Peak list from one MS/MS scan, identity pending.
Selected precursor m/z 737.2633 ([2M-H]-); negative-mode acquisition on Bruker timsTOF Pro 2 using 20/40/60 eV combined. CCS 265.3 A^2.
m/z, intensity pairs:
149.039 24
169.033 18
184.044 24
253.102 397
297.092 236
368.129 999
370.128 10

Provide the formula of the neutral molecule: C16H23N3O5S. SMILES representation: CCNC(=O)N1CCN(S(=O)(=O)c2cc(C(=O)O)cc(C)c2C)CC1.
